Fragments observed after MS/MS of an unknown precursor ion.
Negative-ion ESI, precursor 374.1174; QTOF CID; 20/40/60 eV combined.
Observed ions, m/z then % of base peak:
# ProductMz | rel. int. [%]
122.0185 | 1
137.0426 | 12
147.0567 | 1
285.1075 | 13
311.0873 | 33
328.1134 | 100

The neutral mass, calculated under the [M+HCOO]- assumption, is 374.1174 - 44.9982 = 329.1192 Da.
Of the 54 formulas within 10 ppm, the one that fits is C17H19N3O2S (-1.8 ppm, RDBE 10).
Reading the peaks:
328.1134 C17H18N3O2S-, loss of formic acid from the adduct (CH2O2)
311.0873 C17H15N2O2S-, loss of CH5NO2
285.1075 C16H17N2OS-, loss of C2H3NO3
137.0426 C8H9S-, loss of C10H11N3O4
Substructures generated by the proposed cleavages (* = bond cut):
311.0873 *C(=O)Nc1cccc(CNC(=O)C2CC2c2ccc(C)s2)c1
285.1075 *Nc1cccc(CNC(=O)C2CC2c2ccc(C)s2)c1
137.0426 *C1CC1c1ccc(C)s1
These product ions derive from Cc1ccc(C2CC2C(=O)NCc2cccc(NC(N)=O)c2)s1, molecular formula C17H19N3O2S.
